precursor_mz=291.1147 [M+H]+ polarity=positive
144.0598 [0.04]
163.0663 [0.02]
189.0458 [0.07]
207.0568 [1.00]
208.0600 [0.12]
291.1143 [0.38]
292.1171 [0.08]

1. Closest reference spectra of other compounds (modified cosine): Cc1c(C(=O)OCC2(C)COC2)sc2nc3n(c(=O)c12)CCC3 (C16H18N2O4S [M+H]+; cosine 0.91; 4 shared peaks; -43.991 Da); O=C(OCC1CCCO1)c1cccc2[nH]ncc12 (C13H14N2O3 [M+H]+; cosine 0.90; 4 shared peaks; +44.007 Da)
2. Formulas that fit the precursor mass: C15H15FN2O3 (+2.6 ppm), C14H20ClFO3 (-3.7 ppm), C10H21F3N2S2 (-8.3 ppm), C13H15ClN6 (+9.5 ppm); 40 CHNOPSFCl formulas within 10 ppm
3. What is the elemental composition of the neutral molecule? C15H15FN2O3
4. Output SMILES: O=C(OC1CCOCC1)c1c[nH]nc1-c1ccccc1F
5. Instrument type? Bruker timsTOF Pro 2
6. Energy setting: 20 eV
7. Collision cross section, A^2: 170.9
